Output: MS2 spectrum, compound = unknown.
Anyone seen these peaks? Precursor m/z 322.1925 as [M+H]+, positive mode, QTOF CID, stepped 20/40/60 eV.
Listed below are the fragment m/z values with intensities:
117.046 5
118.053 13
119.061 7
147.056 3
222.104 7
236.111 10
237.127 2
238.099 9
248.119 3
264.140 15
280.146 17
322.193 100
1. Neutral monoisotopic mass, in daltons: 321.1841
2. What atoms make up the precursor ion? C20H24N3O+
3. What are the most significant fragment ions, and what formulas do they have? 280.146 C17H18N3O+; 238.099 C14H12N3O+; 119.061 C7H7N2+; 118.053 C7H6N2+; 117.046 C7H5N2+
4. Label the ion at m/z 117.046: C7H5N2+
5. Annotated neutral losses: C3H6 (propene) to 280.146
6. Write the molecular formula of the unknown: C20H23N3O
7. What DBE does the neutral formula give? 11
8. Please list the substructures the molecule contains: amide, benzene ring, pyridine, imidazole
9. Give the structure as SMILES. CC(C)c1cccc(C(C)C)c1NC(=O)c1ccc2nccn2c1
